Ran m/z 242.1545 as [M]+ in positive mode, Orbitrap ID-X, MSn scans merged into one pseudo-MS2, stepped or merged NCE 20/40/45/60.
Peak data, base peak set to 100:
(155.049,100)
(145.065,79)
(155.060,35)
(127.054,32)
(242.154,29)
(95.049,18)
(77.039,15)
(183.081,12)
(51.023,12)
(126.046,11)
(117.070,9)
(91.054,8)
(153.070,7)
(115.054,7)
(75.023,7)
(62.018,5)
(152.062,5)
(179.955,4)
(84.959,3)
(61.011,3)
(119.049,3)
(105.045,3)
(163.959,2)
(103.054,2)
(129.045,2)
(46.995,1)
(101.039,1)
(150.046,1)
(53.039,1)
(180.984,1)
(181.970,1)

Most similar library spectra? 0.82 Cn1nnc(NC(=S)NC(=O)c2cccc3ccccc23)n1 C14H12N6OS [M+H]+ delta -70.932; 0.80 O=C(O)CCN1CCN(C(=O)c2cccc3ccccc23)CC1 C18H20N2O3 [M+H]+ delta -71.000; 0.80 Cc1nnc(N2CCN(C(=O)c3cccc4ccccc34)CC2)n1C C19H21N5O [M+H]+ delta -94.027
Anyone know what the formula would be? C16H20NO+
Precursor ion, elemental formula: C16H20NO+
Does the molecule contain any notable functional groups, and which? ketone; quaternary ammonium; benzene ring
Q: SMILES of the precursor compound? C[N+](C)(C)CCC(=O)c1ccc2ccccc2c1
Exam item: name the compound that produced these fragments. beta-NETA
